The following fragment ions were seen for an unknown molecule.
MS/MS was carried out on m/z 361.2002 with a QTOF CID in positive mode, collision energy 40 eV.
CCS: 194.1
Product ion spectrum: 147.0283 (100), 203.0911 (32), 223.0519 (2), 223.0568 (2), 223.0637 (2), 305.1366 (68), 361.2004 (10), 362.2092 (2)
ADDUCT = [M+Na]+
NEUTRAL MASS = 338.2107
PRECURSOR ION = C20H26N4NaO+
FRAGMENTS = 305.1366 C16H18N4NaO+; 203.0911 C8H12N4NaO+; 147.0283 C4H4N4NaO+
NEUTRAL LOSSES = C4H8 (butene) to 305.1366
FORMULA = C20H26N4O
RDBE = 10
GROUPS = amide; benzene ring
SMILES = CC(C)(C)n1cnc(C(=O)N2CC3(CCCC3)C2c2ccccc2)n1
NAME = 2-(1-tert-butyl-1H-1,2,4-triazole-3-carbonyl)-1-phenyl-2-azaspiro[3.4]octane
